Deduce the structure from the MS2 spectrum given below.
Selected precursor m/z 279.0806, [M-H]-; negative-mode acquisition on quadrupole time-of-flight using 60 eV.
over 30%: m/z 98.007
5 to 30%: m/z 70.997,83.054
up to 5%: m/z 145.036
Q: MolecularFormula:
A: C13H16N2O3S
Q: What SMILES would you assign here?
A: Cc1csc(C2(NC(=O)C3CC3C(=O)O)CCC2)n1
